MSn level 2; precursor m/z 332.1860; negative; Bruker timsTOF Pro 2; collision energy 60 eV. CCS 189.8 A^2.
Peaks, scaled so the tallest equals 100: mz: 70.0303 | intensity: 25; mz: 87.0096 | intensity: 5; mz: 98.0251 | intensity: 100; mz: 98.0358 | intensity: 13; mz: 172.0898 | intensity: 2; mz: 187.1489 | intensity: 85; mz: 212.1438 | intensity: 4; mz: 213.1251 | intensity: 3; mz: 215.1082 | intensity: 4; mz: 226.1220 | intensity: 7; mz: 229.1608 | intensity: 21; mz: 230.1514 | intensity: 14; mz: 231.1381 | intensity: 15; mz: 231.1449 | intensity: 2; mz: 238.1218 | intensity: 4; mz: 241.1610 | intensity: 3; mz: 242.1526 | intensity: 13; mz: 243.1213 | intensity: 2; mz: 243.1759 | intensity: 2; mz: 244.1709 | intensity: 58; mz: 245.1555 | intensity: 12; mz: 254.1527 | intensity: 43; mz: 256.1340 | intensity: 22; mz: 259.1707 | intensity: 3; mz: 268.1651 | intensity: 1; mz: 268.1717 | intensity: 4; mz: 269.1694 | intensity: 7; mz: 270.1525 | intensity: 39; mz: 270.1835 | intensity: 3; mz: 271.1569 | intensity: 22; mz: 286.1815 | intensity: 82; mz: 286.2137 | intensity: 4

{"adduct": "[M-H]-", "neutral_mass": "333.1940", "precursor_ion": "C19H26NO4-", "fragments": "286.1815 C18H24NO2-, 271.1569 C17H21NO2-, 270.1525 C17H20NO2-, 256.1340 C16H18NO2-, 244.1709 C16H22NO-, 187.1489 C14H19-, 98.0251 C4H4NO2-, 70.0303 C3H4NO-", "formula": "C19H27NO4", "groups": "carboxylic acid; amide; alcohol; benzene ring", "smiles": "CC(O)(CNC(=O)c1ccc2c(c1)C(C)(C)CCC2(C)C)C(=O)O"}
